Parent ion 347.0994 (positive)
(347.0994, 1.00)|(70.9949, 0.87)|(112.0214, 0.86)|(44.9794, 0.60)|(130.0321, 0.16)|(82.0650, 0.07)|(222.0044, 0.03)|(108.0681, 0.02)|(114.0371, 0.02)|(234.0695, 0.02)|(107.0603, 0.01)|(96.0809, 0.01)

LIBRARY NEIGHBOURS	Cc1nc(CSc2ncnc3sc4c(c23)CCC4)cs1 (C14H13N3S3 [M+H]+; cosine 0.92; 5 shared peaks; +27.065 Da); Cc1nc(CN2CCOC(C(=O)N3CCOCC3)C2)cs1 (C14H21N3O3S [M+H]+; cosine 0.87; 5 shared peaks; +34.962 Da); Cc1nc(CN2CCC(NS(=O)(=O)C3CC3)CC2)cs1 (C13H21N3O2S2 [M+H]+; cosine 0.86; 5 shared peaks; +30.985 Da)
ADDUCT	[M+H]+
FORMULA	C16H18N4OS2
PRECURSOR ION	C16H19N4OS2+
FRAGMENTS	112.0214 C5H6NS+, 82.0650 C5H8N+
SMILES	Cc1nc(CN2CCC(c3nnc(-c4ccsc4)o3)CC2)cs1
INSTRUMENT	Orbitrap ID-X, MSn scans merged into one pseudo-MS2
COLLISION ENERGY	NCE 20/40/45/60 merged
